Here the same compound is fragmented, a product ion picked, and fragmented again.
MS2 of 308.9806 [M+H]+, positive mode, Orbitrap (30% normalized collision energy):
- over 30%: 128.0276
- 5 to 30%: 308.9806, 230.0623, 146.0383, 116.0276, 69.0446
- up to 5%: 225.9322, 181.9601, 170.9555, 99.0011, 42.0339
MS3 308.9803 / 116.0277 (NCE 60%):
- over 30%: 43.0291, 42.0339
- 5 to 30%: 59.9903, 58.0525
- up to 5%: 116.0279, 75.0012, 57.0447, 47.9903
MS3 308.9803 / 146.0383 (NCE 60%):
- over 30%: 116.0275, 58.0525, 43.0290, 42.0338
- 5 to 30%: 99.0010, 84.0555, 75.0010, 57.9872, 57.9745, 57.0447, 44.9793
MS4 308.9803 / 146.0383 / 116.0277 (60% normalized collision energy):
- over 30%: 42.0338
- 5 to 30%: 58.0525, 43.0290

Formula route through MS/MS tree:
C11H10BrN4S+, minus C8H4BrN gives C3H6N3S+
Question: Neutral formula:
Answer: C11H9BrN4S
Question: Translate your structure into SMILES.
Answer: Cc1nnc2n1N=C(c1ccc(Br)cc1)CS2
